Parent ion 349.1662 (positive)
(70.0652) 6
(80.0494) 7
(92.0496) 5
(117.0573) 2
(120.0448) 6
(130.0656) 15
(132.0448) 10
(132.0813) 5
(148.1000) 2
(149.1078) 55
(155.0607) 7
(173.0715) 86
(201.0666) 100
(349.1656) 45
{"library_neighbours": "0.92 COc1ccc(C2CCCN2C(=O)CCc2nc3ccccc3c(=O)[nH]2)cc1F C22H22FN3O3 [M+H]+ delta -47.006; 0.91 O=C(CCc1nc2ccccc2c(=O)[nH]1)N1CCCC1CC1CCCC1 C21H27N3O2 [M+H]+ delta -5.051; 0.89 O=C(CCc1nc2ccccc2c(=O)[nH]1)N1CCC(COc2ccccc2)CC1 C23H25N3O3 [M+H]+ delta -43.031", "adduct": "[M+H]+", "candidate_formulas": "C20H20N4O2 (+0.9 ppm), C19H24O6 (+4.7 ppm), C9H26Cl2N8O2 (+9.6 ppm); 62 CHNOPSFCl formulas within 10 ppm", "formula": "C20H20N4O2", "fragments": "201.0666 C11H9N2O2+, 173.0715 C10H9N2O+, 149.1078 C9H13N2+", "diagnostic_ions": "70.0652 = pyrrolinium (proline/pyrrolidine immonium)", "smiles": "O=C(CCc1nc2ccccc2c(=O)[nH]1)N1CCCC1c1ccncc1", "instrument": "Bruker timsTOF Pro 2", "collision_energy": "stepped 20/40/60 eV", "ccs": "178.6"}
